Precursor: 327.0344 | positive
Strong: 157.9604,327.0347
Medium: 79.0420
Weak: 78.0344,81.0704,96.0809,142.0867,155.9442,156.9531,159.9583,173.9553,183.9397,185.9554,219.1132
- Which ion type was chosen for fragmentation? [M+H]+
- Theoretical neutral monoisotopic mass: 326.0266
- Composition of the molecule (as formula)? C13H15BrN2O3
- Rings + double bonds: 7
- Deduced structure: O=C(c1ccncc1Br)N1CC(C(=O)O)CCC1C
- Instrument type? Bruker timsTOF Pro 2
- Collision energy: stepped 20/40/60 eV
